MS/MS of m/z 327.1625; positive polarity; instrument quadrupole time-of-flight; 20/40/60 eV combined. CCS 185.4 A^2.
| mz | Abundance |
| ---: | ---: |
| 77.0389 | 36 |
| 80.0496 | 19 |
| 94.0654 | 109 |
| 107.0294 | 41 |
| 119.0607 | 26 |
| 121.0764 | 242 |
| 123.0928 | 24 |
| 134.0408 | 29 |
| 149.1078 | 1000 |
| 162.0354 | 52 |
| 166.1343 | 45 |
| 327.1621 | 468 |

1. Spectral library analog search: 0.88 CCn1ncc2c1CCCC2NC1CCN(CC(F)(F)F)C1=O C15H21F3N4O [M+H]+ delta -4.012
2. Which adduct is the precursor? [M+H]+
3. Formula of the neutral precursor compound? C18H19FN4O
4. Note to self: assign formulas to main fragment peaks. 166.1343 C9H16N3+, 162.0354 C9H5FNO+, 149.1078 C9H13N2+, 121.0764 C7H9N2+, 94.0654 C6H8N+, 77.0389 C6H5+
5. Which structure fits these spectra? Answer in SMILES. CCn1ncc2c1CCCC2NC(=O)c1cc2cc(F)ccc2[nH]1
